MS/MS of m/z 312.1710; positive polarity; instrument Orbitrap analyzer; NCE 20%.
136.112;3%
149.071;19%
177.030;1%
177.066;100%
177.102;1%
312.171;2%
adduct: [M+H]+
candidate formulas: C9H23FN7O2P (+0.8 ppm), C18H21N3O2 (+1.1 ppm), C15H22FN3O3 (-2.6 ppm), C17H26ClNO2 (-4.8 ppm); 14 CHNOPSFCl formulas within 5 ppm
formula: C18H21N3O2
fragments: 177.066 C9H9N2O2+; 149.071 C8H9N2O+
groups: amide; benzene ring
smiles: O=C(Cn1nc(C2CC2)ccc1=O)NCCCc1ccccc1
